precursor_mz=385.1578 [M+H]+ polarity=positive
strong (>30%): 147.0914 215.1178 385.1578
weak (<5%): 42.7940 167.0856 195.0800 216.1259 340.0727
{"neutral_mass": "384.1508", "candidate_formulas": "C21H24N2O3S (-0.6 ppm), C12H26FN6O3PS (-0.9 ppm), C14H24N8OS2 (-2.4 ppm), C14H30ClN4O2PS (-2.7 ppm); 56 CHNOPSFCl formulas within 5 ppm", "formula": "C21H24N2O3S", "smiles": "Cc1ccc(S(=O)(=O)Nc2ccc3c(c2)CCCN3C(=O)C2CC2)cc1C", "instrument": "Orbitrap ID-X", "collision_energy": "20% (normalized)"}
